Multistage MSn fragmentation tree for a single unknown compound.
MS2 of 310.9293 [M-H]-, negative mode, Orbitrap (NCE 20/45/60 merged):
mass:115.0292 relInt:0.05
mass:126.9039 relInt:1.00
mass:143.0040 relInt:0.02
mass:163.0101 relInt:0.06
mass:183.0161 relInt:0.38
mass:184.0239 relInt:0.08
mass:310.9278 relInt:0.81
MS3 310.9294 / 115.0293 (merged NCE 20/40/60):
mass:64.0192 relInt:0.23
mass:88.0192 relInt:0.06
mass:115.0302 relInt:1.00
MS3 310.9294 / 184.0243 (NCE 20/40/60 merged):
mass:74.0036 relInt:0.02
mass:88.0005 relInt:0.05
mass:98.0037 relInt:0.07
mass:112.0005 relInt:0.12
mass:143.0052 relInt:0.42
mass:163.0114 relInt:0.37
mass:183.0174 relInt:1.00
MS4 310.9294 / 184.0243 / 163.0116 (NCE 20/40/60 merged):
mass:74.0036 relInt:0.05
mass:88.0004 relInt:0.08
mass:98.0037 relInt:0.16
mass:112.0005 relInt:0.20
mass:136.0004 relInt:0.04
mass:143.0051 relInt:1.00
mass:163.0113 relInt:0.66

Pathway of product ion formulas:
C8H3F3IN2-, minus CF3I gives C7H3N2-
C8H3F3IN2-, minus I gives C8H3F3N2-, minus FH2 gives C8HF2N2-
formula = C8H4F3IN2
smiles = FC(F)(F)c1ccc2c(I)[nH]nc2c1
name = 3-Iodo-6-(trifluoromethyl)-1H-indazole
